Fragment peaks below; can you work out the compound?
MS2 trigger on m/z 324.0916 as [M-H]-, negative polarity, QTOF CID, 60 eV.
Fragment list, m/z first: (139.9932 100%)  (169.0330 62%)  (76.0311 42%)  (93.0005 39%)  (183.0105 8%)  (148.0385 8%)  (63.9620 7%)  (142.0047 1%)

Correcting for [M-H]-, the parent compound comes out at 324.0916 + 1.0073 = 325.0989 Da.
The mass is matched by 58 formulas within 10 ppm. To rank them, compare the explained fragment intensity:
C15H19NO5S +1.5 ppm, 100%
C10H20ClN5O3S +4.1 ppm, 100%
C9H20N5O4PS +4.7 ppm, 100%
C13H16FN5O2S -6.1 ppm, 100%
C13H21F2NO2S2 +2.2 ppm, 99%
Parsimony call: C15H19NO5S (+1.5 ppm, RDBE 7) beats C10H20ClN5O3S, which covers the fragments equally but needs more heteroatom kinds.
What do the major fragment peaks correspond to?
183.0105 C8H7O3S-, loss of C7H11NO2
169.0330 C8H9O2S-, loss of C7H9NO3
139.9932 C6H4O2S-, loss of C9H14NO3
93.0005 C2H5O2S-, loss of C13H13NO3
76.0311 C6H4-, loss of C9H14NO5S
For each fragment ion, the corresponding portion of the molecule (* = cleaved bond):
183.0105 *CS(=O)(=O)c1ccc(C(*)=O)cc1
169.0330 *c1ccc(S(=O)(=O)CC)cc1
139.9932 *c1ccc(S(*)(=O)=O)cc1
93.0005 *S(=O)(=O)CC
Taken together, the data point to CCS(=O)(=O)c1ccc(C(=O)N2CCCC(C(=O)O)C2)cc1 (C15H19NO5S).
